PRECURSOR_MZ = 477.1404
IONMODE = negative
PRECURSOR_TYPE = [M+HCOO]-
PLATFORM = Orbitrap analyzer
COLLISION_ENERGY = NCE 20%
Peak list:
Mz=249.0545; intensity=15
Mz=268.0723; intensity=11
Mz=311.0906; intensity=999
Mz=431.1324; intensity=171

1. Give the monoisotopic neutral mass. 432.1420
2. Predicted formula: C22H24O9
3. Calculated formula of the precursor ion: C23H25O11-
4. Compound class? Benzenoids > Anthracenes
5. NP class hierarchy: Polyketides; Polycyclic aromatic polyketides; Anthraquinones and anthrones
6. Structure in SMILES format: COc1c(O)ccc2c1C(=O)c1c(O)cc(C)cc1C2C1OC(CO)C(O)C(O)C1O
7. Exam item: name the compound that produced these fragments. Homonataloin B
8. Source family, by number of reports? Asphodelaceae
